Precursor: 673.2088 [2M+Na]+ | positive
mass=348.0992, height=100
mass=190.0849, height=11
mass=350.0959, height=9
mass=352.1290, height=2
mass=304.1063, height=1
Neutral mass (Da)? 325.1096. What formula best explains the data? C14H19N3O4S. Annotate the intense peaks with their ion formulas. 348.0992 C14H19N3NaO4S+, 190.0849 C9H13NNaO2+. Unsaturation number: 7. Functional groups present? carboxylic acid, amide, lactam, thiazole. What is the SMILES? O=C(O)Cc1csc(NC(=O)CN2CCCCCCC2=O)n1. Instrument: Bruker timsTOF Pro 2. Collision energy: stepped 20/40/60 eV. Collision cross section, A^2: 248.4.
